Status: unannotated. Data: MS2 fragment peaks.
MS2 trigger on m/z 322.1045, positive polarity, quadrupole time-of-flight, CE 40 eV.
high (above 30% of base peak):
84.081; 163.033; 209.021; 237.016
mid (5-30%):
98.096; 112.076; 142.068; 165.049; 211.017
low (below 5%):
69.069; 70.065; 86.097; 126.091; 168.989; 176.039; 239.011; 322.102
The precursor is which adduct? [M+H]+. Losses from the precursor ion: C5H11N (piperidine) to 237.016. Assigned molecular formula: C15H19N3OS2. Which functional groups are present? amide, thioether, piperidine, thiophene, pyrimidine. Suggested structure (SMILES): c1(SCC(=O)N2CCCCC2)ncnc2sc(C)c(C)c12. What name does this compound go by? 2-({5,6-dimethylthieno[2,3-d]pyrimidin-4-yl}sulfanyl)-1-(piperidin-1-yl)ethan-1-one.
